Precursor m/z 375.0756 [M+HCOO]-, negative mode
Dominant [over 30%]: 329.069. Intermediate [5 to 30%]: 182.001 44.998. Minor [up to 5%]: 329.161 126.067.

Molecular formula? C17H15ClN2O3. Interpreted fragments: 329.069 C17H14ClN2O3-, 182.001 C8H5ClNO2-. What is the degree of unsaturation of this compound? 11. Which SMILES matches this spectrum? CC(NC(=O)Cn1c(=O)oc2ccc(Cl)cc21)c1ccccc1. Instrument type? Orbitrap ID-X. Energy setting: 15% (normalized).
